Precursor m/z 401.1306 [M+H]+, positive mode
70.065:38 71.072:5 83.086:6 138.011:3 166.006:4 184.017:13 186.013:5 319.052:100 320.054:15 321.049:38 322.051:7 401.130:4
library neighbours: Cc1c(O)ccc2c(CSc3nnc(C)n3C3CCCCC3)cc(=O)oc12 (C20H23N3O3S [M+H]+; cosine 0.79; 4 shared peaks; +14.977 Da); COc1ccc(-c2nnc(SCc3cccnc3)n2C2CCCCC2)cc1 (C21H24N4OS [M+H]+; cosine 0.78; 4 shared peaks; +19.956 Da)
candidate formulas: C8H21Cl2F3N10O (+1.1 ppm), C23H22ClFO3 (-2.1 ppm), C17H30Cl2O4S (-2.2 ppm), C18H25ClN2O4S (+2.4 ppm), C12H14F6N8O (+9.6 ppm); 173 CHNOPSFCl formulas within 10 ppm
formula: C18H25ClN2O4S
diagnostic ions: 70.065 = pyrrolinium (proline/pyrrolidine immonium)
smiles: O=S(=O)(c1cc(NC(=O)COC2CCCCC2)ccc1Cl)N1CCCC1
instrument: Bruker timsTOF Pro 2
collision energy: 20/40/60 eV combined
ccs: 201.0
